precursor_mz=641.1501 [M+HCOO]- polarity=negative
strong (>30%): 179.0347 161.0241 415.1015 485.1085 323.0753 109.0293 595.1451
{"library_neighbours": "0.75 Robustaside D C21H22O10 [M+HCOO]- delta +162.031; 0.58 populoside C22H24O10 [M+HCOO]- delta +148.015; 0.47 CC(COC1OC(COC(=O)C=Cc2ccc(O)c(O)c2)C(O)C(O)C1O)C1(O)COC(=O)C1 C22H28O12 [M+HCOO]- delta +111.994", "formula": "C30H28O13", "fragments": "415.1015 C21H19O9-; 179.0347 C9H7O4-; 161.0241 C9H5O3-", "rdbe": "17", "smiles": "O=C1C=CC(O)(C=CC(=O)OCC2OC(Oc3ccc(O)cc3)C(O)C(OC(=O)C=CC3(O)C=CC(=O)C=C3)C2O)C=C1", "instrument": "Orbitrap ID-X", "collision_energy": "20% (normalized)"}
